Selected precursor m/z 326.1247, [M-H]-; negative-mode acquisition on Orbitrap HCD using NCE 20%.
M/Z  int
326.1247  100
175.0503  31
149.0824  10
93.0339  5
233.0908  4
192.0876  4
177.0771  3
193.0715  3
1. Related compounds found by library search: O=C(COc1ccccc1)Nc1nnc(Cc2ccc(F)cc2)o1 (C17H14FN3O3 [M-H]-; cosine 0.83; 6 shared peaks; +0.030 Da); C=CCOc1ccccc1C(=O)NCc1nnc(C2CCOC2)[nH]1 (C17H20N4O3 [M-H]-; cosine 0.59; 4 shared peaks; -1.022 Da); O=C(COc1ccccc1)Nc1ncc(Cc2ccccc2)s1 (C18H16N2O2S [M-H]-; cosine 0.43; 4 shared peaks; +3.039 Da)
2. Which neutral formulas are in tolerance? C16H17N5O3 (-3.6 ppm), C9H22N5O6P (+3.7 ppm), C15H25Cl2F2N (-3.8 ppm); 21 CHNOPSFCl formulas within 5 ppm
3. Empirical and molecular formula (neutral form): C16H17N5O3
4. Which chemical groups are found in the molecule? amide; benzene ring; pyrazole
5. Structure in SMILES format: CC(C)n1nccc1-c1nnc(NC(=O)COc2ccccc2)o1
